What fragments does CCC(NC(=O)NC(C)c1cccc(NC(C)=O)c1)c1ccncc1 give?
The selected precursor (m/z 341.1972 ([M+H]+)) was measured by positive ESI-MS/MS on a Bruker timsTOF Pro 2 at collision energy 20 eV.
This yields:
Big peaks: 341.198 [C19H25N4O2+],137.108 [C8H13N2+],120.081 [C8H10N+]. Mid-size peaks: 299.187 [C17H23N4O+],180.114 [C9H14N3O+],162.092 [C10H12NO+].
Ion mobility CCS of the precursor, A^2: 175.2
